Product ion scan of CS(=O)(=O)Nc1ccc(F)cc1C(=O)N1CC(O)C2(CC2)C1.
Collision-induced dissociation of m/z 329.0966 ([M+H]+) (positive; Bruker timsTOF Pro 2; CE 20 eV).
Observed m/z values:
> 30 %:
96.0817 [C6H10N+] 216.0135 [C8H7FNO3S+]
5–30 %:
311.0863 [C14H16FN2O3S+] 232.1021 94.0668
≤ 5 %:
233.1077 [C13H14FN2O+] 231.0961 151.0420 114.0917 [C6H12NO+] 138.0349 [C7H5FNO+] 250.1094
Ion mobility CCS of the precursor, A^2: 170.9
